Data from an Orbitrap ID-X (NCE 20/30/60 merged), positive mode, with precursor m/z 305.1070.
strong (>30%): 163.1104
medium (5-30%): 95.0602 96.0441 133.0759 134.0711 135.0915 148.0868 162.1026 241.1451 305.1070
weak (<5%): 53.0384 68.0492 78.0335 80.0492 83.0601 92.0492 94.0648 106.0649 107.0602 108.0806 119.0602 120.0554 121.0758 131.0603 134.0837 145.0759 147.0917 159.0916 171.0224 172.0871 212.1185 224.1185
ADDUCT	[M+H]+
PRECURSOR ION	C14H17N4O2S+
FORMULA	C14H16N4O2S
RDBE	9
SMILES	c1ccnc(S(=O)(=O)N2CCC=C(c3cnn(C)c3)C2)c1
